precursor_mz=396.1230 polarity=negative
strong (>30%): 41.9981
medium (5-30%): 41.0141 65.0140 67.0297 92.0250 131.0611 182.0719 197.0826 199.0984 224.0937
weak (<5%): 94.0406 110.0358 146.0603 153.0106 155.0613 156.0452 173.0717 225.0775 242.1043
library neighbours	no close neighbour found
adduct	[M-H]-
candidate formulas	C20H19F4NO3 (+0.4 ppm), C20H20ClN5O2 (-0.7 ppm), C16H18F3N7S (+1.6 ppm), C10H26ClFN5O6P (+2.4 ppm); 67 CHNOPSFCl formulas within 5 ppm
formula	C20H20ClN5O2
diagnostic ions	41.9981 = cyanate
groups	amide, phenol, benzene ring, pyrimidine, aryl chloride
smiles	NC(=O)c1cnc(NCCc2ccc(O)c(Cl)c2)nc1NCc1ccccc1
instrument	Orbitrap ID-X
collision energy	NCE 60%
